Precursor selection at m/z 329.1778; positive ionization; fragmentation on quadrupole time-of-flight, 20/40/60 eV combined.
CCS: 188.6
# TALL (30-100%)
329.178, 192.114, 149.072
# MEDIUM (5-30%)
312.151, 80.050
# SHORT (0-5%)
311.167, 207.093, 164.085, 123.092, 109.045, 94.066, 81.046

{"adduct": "[M+H]+", "fragments": "312.151 C18H19FN3O+; 192.114 C10H14N3O+; 149.072 C8H9N2O+", "diagnostic_ions": "109.045 = fluorobenzyl", "formula": "C18H21FN4O", "groups": "amide; secondary amine; benzene ring; piperazine; pyrazole; aryl fluoride", "name": "1-(5-cyclopropyl-1-methyl-1H-pyrazole-3-carbonyl)-2-(3-fluorophenyl)piperazine", "smiles": "Cn1nc(C(=O)N2CCNCC2c2cccc(F)c2)cc1C1CC1"}
